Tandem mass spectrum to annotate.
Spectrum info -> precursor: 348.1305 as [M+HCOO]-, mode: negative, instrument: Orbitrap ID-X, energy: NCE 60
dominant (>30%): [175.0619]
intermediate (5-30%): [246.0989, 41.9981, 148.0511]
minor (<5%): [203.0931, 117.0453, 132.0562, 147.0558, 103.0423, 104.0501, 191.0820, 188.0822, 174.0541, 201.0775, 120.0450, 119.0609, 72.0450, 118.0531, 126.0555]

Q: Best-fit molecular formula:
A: C14H17N5O3
Q: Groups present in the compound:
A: amide; benzene ring
Q: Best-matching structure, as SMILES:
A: O=c1[nH]nc(-c2cccc(NC(=O)C(C)NC(=O)CC)c2)[nH]1
Q: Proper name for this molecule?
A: N-[3-(5-oxo-4,5-dihydro-1H-1,2,4-triazol-3-yl)phenyl]-2-propanamidopropanamide
